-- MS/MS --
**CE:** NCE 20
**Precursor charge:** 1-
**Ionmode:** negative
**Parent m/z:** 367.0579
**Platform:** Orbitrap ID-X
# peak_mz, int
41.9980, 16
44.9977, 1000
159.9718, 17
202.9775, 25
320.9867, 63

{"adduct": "[M+HCOO]-", "formula": "C12H13F3N2O3S", "precursor_ion": "C13H14F3N2O5S-"}
